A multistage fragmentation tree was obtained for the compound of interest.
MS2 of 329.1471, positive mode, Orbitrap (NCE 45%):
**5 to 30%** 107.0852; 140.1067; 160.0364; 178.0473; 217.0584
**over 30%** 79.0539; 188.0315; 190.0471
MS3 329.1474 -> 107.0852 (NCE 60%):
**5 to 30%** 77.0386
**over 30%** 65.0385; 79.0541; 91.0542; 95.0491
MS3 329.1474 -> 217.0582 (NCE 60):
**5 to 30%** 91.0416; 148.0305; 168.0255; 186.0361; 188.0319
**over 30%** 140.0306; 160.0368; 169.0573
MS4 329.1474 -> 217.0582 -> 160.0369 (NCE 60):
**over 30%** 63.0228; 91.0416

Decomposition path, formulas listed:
C16H20F3N2O2+ -(C8H9F3N2O2)-> C8H11+
C16H20F3N2O2+ -(C7H12O)-> C9H8F3N2O+ -(C2H3NO)-> C7H5F3N+
Adduct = [M+H]+
Formula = C16H19F3N2O2
Smiles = Cc1nc(C(F)(F)F)ccc1C(=O)N1CCC(O)C12CCCC2
